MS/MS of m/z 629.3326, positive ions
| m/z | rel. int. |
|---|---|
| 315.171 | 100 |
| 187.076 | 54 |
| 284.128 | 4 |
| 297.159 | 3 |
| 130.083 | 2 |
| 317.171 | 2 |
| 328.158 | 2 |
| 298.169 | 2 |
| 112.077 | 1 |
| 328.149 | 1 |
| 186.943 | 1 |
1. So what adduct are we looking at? [2M+H]+
2. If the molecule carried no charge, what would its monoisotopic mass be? 314.1630
3. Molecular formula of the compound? C18H22N2O3
4. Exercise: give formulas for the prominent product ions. 315.171 C18H23N2O3+; 284.128 C17H18NO3+; 187.076 C12H11O2+
5. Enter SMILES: CC(C)c1ccc2occ(C(=O)NC3CCC(=O)N(C)C3)c2c1
6. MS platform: Bruker timsTOF Pro 2
7. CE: 40 eV
8. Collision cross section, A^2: 238.8
